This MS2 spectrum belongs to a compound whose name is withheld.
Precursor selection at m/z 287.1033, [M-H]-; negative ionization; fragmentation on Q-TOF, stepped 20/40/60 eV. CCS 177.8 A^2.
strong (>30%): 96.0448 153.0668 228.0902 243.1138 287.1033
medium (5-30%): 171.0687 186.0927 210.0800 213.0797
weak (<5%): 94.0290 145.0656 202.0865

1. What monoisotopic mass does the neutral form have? 288.1110
2. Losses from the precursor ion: CO2 (carbon dioxide) to 243.1138
3. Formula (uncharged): C15H16N2O4
4. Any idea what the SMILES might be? Cc1noc(C)c1C(=O)N(C)Cc1ccc(C(=O)O)cc1
